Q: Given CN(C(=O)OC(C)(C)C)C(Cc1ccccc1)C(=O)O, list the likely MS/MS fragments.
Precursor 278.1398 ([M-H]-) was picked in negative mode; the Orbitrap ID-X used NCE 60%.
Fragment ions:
57.0340 ... 192 = C3H5O-; 73.0652 ... 110 = C4H9O-; 91.0546 ... 999 = C7H7-; 116.0498 ... 127 = C8H6N-; 132.0809 ... 73 = C9H10N-; 147.0444 ... 45 = C9H7O2-
